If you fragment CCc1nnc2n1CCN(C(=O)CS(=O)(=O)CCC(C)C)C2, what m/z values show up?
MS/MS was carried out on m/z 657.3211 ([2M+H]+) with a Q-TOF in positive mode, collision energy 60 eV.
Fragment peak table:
141.070:100
151.098:43 (C7H11N4+)
153.114:12 (C7H13N4+)
194.118:16
195.125:8 (C9H15N4O+)
209.109:2
Collision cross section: 252.2
